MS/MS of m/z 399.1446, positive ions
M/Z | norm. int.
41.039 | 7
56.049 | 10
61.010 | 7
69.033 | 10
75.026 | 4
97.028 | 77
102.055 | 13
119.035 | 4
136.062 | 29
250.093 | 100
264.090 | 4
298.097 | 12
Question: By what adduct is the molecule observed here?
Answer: [M]+
Question: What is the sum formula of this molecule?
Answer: C15H23N6O5S+
Question: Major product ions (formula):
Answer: 298.097 C11H16N5O3S+, 250.093 C10H12N5O3+, 136.062 C5H6N5+, 102.055 C4H8NO2+, 97.028 C5H5O2+, 69.033 C4H5O+, 61.010 C2H5S+, 56.049 C3H6N+
Question: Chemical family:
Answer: 5-deoxy-5-thionucleosides
Question: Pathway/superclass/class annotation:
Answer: Carbohydrates; Nucleosides
Question: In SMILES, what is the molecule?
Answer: C[S+](CCC(N)C(=O)O)CC1OC(n2cnc3c(N)ncnc32)C(O)C1O
Question: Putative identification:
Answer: S-adenosyl-L-methionine
Question: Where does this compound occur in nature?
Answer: Homo sapiens, Arabidopsis thaliana
Question: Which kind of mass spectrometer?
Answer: Orbitrap ID-X, MSn scans merged into one pseudo-MS2
Question: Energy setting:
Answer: merged NCE 15/20/40/60
